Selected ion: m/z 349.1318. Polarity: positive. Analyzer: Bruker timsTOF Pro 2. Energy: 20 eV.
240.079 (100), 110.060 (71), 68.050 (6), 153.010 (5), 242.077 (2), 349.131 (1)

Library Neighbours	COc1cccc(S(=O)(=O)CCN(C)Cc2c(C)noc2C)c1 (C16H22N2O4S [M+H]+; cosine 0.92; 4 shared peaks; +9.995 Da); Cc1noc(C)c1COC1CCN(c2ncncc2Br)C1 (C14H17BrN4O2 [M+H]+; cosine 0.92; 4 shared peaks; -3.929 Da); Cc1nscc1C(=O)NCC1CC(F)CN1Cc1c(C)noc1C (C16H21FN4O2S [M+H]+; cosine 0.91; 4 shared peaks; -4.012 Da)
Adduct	[M+H]+
Neutral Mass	348.1241
Candidate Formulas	C11H27Cl2N4O2P (-1.0 ppm), C18H21ClN2O3 (+1.3 ppm), C24H16N2O (-5.0 ppm), C13H27ClF2N2S2 (-7.8 ppm), C13H19ClF2N6O (-9.1 ppm); 87 CHNOPSFCl formulas within 10 ppm
Formula	C18H21ClN2O3
Fragments	240.079 C12H15ClNO2+; 153.010 C8H6ClO+; 110.060 C6H8NO+; 68.050 C4H6N+
Smiles	Cc1noc(C)c1COC1CCN(C(=O)c2cccc(Cl)c2C)C1
